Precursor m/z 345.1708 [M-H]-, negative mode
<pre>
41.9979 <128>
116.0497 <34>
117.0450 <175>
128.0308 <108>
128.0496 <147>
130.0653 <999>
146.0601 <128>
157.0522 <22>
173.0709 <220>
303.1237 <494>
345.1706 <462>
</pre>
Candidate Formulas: C11H28FN4O5P (-0.2 ppm), C14H19FN10 (+0.7 ppm), C13H26N6O3S (-1.8 ppm), C21H22N4O (-3.7 ppm); 22 CHNOPSFCl formulas within 5 ppm
Formula: C21H22N4O
Precursor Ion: C21H21N4O-
Fragments: 303.1237 C18H15N4O-; 173.0709 C10H9N2O-; 130.0653 C9H8N-; 128.0496 C9H6N-; 117.0450 C7H5N2-
Neutral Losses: C3H6 (propene) to 303.1237
Smiles: CC(C)n1cnc2cc(CNC(=O)Cc3c[nH]c4ccccc34)ccc21
Name: 2-(1H-INDOL-3-YL)-N-{[1-(PROPAN-2-YL)-1H-1,3-BENZODIAZOL-5-YL]METHYL}ACETAMIDE
Instrument: Orbitrap ID-X
Collision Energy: 45% (normalized)
